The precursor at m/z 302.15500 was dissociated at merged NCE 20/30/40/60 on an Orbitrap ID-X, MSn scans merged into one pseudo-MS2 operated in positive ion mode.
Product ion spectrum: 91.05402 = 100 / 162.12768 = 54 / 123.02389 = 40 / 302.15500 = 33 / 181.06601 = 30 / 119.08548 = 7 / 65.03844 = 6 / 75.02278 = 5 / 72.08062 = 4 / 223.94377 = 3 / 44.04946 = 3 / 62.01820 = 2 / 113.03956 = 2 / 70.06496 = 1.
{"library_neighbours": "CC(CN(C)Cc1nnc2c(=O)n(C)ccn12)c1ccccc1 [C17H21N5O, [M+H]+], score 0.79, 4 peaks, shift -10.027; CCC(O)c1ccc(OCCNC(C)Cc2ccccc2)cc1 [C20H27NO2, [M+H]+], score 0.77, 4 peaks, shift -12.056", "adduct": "[M+H]+", "neutral_mass": "301.1478", "formula": "C18H20FNO2", "fragments": "162.12768 C11H16N+; 123.02389 C7H4FO+; 91.05402 C7H7+", "smiles": "CC(CN(C)Cc1ccccc1)OC(=O)c1ccc(F)cc1"}
